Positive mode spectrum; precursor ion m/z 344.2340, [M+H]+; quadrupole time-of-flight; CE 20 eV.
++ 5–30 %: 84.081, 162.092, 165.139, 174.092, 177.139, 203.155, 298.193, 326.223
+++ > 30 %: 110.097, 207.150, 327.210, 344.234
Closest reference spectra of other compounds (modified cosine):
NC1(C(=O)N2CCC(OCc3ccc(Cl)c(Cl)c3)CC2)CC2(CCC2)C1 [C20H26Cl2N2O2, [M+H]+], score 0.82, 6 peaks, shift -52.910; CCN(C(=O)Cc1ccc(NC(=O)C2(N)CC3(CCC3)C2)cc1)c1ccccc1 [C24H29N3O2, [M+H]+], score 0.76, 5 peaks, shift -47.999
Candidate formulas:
C20H29N3O2 (+2.2 ppm), C18H34NO3P (-2.6 ppm), C15H29F4N3O (+6.0 ppm); 21 CHNOPSFCl formulas within 10 ppm
Neutral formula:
C20H29N3O2
What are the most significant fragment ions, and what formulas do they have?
327.210 C20H27N2O2+, 326.223 C20H28N3O+, 207.150 C12H19N2O+, 177.139 C11H17N2+, 174.092 C11H12NO+, 165.139 C10H17N2+, 110.097 C7H12N+, 84.081 C5H10N+
Characteristic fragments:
84.081 = tetrahydropyridinium (piperidine type)
Q: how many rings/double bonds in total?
8
In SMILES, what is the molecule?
c1ccc(OC)cc1NC1CCN(C(=O)C2(N)CC3(CCC3)C2)CC1
Library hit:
1-{2-aminospiro[3.3]heptane-2-carbonyl}-N-(3-methoxyphenyl)piperidin-4-amine
